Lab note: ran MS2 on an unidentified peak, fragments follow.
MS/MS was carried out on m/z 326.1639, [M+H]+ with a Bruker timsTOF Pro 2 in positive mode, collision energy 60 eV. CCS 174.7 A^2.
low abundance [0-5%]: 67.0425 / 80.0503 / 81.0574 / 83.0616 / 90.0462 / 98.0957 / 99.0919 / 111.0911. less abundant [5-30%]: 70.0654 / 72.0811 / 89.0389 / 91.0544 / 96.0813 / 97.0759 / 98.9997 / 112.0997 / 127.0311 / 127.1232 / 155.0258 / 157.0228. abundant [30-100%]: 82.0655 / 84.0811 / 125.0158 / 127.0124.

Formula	C16H24ClN3O2
Groups	amide, methoxy, tertiary amine, benzene ring, aryl chloride
Smiles	c1(OC)ccc(Cl)cc1CNC(=O)CN1CCCN(C)CC1
Name	N-[(5-chloro-2-methoxyphenyl)methyl]-2-(4-methyl-1,4-diazepan-1-yl)acetamide
